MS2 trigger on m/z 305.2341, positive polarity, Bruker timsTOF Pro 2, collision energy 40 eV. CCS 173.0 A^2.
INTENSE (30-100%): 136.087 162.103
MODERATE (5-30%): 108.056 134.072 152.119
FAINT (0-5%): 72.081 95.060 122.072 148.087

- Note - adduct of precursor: [M+H]+
- Candidate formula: C17H28N4O
- Please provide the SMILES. OC(CN1CCCN(c2cccnn2)CC1)C1CCCCC1
- Can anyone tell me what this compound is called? 1-cyclohexyl-2-[4-(pyridazin-3-yl)-1,4-diazepan-1-yl]ethan-1-ol
